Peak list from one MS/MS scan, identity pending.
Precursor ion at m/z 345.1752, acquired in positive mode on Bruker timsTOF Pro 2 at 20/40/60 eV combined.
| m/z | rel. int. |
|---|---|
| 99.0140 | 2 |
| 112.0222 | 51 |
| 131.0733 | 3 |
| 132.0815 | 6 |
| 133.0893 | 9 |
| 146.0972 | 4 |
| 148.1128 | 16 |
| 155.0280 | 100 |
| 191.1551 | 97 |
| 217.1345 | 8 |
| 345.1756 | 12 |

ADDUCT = [M+H]+
NEUTRAL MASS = 344.1671
PRECURSOR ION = C18H25N4OS+
FRAGMENTS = 191.1551 C12H19N2+, 155.0280 C6H7N2OS+, 112.0222 C5H6NS+
FORMULA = C18H24N4OS
SMILES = n1ccsc1CCNC(=O)N1CCN(c2cccc(C)c2C)CC1
NAME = 4-(2,3-dimethylphenyl)-N-[2-(1,3-thiazol-2-yl)ethyl]piperazine-1-carboxamide
